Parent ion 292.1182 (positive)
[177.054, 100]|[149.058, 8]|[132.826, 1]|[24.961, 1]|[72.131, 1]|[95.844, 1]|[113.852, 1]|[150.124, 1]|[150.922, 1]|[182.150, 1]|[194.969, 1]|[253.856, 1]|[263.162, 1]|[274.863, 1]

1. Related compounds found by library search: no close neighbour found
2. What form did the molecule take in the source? [M+H]+
3. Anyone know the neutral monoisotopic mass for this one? 291.1107
4. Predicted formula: C15H17NO5
5. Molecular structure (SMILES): O=C(NC(C(=O)O)c1ccc2c(c1)CCO2)C1CCCO1
6. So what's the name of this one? 2-(2,3-dihydro-1-benzofuran-5-yl)-2-[(oxolan-2-yl)formamido]acetic acid
7. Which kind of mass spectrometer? Bruker timsTOF Pro 2
8. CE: 20 eV
9. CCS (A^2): 253.8
